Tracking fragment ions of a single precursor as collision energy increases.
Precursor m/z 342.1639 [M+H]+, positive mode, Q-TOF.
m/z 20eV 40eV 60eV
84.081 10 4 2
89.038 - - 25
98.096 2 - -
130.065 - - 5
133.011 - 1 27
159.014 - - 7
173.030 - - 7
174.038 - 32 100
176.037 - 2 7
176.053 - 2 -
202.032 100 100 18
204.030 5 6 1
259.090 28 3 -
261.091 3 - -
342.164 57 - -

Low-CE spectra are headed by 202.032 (C11H8NOS+); high-CE spectra are headed by 174.038 (C10H8NS+).
Fragments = 259.090 C14H15N2OS+; 202.032 C11H8NOS+; 174.038 C10H8NS+; 89.038 C7H5+; 84.081 C5H10N+
Formula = C19H23N3OS
Smiles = Cc1nc(-c2ccc(C(=O)N(C3CCNCC3)C3CC3)cc2)cs1
Name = N-cyclopropyl-4-(2-methyl-1,3-thiazol-4-yl)-N-(piperidin-4-yl)benzamide
